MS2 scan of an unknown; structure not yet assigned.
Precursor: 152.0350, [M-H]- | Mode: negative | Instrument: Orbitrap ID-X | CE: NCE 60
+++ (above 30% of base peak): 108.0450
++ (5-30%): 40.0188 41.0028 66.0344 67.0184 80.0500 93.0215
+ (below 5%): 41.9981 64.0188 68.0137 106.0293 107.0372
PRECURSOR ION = C7H6NO3-
FRAGMENTS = 108.0450 C6H6NO-; 107.0372 C6H5NO-; 106.0293 C6H4NO-; 93.0215 C5H3NO-; 80.0500 C5H6N-; 66.0344 C4H4N-; 64.0188 C4H2N-; 41.9981 CNO-
NEUTRAL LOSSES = CO2 (carbon dioxide) to 108.0450, CH2O2 (formic acid (or H2O + CO)) to 106.0293
DIAGNOSTIC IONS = 41.9981 = cyanate
FORMULA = C7H7NO3
SMILES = Cc1cc[nH]c(=O)c1C(=O)O
